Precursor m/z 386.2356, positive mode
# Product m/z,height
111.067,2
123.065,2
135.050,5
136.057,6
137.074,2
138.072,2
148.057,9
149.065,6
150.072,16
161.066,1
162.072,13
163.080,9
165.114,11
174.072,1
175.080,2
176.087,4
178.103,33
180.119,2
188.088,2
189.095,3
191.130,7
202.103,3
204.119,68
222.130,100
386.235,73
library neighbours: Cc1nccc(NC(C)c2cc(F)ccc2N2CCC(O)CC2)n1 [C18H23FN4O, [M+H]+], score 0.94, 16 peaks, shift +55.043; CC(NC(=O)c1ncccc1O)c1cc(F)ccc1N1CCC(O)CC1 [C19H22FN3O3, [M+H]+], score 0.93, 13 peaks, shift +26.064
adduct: [M+H]+
formula: C21H28FN5O
precursor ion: C21H29FN5O+
fragments: 222.130 C13H17FNO+; 204.119 C13H15FN+; 191.130 C10H15N4+; 178.103 C11H13FN+; 163.080 C10H10FN+; 162.072 C10H9FN+; 150.072 C9H9FN+; 148.057 C9H7FN+
name: 1-{2-[1-({6-[(cyclopropylmethyl)amino]pyrimidin-4-yl}amino)ethyl]-4-fluorophenyl}piperidin-4-ol
smiles: CC(Nc1cc(NCC2CC2)ncn1)c1cc(F)ccc1N1CCC(O)CC1
instrument: Bruker timsTOF Pro 2
collision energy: stepped 20/40/60 eV
ccs: 198.4
